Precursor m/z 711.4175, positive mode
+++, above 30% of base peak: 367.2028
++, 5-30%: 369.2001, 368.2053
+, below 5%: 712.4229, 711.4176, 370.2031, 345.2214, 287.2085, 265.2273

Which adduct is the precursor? [2M+Na]+. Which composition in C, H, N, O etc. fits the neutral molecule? C17H32N2O3S. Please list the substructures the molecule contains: sulfone; urea. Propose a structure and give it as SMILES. CCC1CCCC(CNC(=O)NC2CCCC(S(C)(=O)=O)C2)C1. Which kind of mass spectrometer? Bruker timsTOF Pro 2. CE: 20/40/60 eV combined. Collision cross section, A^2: 266.9.
